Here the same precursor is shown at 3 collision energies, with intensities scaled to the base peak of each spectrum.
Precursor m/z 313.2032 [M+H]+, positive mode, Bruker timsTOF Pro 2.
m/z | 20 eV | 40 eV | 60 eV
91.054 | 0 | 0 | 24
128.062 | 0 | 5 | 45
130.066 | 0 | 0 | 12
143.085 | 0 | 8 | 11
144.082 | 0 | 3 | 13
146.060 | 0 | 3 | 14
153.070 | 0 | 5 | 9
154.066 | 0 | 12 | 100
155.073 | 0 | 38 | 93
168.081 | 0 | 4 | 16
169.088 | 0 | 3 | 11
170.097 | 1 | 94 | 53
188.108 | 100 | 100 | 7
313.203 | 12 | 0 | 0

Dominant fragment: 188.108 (C12H14NO+) at low energy, 154.066 (C11H8N+) at high energy.
Formula: C18H24N4O
Smiles: Cc1ccc(N2CCCC2)c(C(=O)N(C)Cc2nccn2C)c1
